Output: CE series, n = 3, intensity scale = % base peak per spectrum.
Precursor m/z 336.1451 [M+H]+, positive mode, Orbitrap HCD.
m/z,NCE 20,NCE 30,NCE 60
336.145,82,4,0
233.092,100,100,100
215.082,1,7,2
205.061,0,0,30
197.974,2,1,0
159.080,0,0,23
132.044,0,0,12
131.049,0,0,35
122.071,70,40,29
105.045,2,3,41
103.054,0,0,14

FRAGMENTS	122.071 C6H8N3+
FORMULA	C18H17N5O2
SMILES	CCOc1cccc(-c2cc(C(=O)NN=Cc3cccnc3)[nH]n2)c1
